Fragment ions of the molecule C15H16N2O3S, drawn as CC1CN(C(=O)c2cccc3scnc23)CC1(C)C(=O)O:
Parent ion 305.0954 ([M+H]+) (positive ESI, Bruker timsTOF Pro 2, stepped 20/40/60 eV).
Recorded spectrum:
162.002	100	C8H4NOS+
134.006	50	C7H4NS+
305.096	38	C15H17N2O3S+
259.091	6	C14H15N2OS+
106.996	4
90.034	3
180.012	3
126.092	3	C7H12NO+
